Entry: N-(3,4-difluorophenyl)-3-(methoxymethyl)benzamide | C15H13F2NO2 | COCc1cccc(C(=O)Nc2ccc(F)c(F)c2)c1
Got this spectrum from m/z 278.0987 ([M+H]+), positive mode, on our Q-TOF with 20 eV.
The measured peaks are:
'91.0550','0.05'
'118.0425','0.04'
'121.0657','0.03'
'149.0602','1.00' [C9H9O2+]
'246.0732','0.70' [C14H10F2NO+]
'278.0998','0.87' [C15H14F2NO2+]
